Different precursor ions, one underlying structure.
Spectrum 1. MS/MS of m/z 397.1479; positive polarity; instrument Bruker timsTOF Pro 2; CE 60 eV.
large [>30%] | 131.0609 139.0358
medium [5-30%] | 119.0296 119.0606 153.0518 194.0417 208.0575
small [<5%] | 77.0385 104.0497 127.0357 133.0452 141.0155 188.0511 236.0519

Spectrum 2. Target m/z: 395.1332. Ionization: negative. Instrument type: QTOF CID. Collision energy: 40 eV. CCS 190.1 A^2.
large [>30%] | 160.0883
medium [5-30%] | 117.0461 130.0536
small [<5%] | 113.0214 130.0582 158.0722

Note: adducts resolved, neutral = 396.1406 from 397.1479 as [M+H]+; 396.1405 from 395.1332 as [M-H]-.
Question: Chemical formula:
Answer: C21H18F2N4O2
Question: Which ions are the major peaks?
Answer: from the [M+H]+ precursor, 208.0575 C11H8F2NO+, 194.0417 C10H6F2NO+, 131.0609 C8H7N2+, 119.0606 C7H7N2+
Question: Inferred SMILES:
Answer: CN(Cc1nc2ccccc2[nH]1)C(=O)CCc1ncc(-c2c(F)cccc2F)o1
